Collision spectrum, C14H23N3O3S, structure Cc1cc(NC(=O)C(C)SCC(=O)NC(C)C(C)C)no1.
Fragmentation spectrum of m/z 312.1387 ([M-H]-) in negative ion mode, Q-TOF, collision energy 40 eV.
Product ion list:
82.029(4%);96.032(5%);97.041(100%);151.052(3%);158.064(8%);159.073(4%);160.080(33%);180.101(7%)
